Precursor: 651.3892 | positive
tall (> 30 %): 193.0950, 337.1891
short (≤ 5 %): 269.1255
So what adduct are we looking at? [2M+Na]+
If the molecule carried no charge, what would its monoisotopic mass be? 314.1994
What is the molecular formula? C19H26N2O2
Report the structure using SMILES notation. CCNC(=O)CCCC(=O)N1CC2(CCC2)C1c1ccccc1
Instrument: Bruker timsTOF Pro 2
Energy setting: 60 eV
CCS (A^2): 262.0
